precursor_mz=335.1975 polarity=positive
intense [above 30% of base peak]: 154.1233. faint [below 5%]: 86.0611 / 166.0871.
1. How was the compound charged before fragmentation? [M+H]+
2. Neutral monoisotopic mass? 334.1893
3. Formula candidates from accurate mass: C21H25F3 (-1.8 ppm), C17H31ClO4 (-2.6 ppm), C18H26N2O4 (+2.9 ppm), C16H23FN6O (-4.5 ppm), C19H27FN2S (+7.0 ppm); 28 CHNOPSFCl formulas within 10 ppm
4. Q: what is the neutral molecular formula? C18H26N2O4
5. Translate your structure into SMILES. c1(NC(=O)CN2CCOC3CCCCC32)cc(OC)ccc1OC
6. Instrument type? Bruker timsTOF Pro 2
7. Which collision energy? 40 eV
8. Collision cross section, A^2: 181.9
